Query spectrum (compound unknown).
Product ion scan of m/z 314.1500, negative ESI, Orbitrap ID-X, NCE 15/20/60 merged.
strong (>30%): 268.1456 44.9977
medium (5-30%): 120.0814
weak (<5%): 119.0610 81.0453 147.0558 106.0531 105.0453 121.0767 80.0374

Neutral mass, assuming [M+HCOO]-: 314.1500 - 44.9982 = 269.1518 Da.
Q: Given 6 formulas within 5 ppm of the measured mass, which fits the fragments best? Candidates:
C11H19F4N3 +1.1 ppm, 27%
C9H16FN9 +2.0 ppm, 40%
C16H19N3O -3.8 ppm, 40%
C8H21ClFN7 -4.8 ppm, 26%
Fragment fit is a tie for C16H19N3O and C9H16FN9. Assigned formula C16H19N3O (-3.8 ppm, RDBE 9).
Working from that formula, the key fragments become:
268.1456 C16H18N3O-, loss of formic acid from the adduct (CH2O2)
120.0814 C8H10N-, loss of C9H10N2O3
119.0610 C7H7N2-, loss of C10H13NO3
81.0453 C4H5N2-, loss of C13H15NO3
Fragments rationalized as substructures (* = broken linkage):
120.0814 *Nc1ccc(C)c(C)c1
119.0610 *C1CC1c1cncn1C
81.0453 *c1cncn1C
Spectrum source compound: Cc1ccc(NC(=O)C2CC2c2cncn2C)cc1C, C16H19N3O.
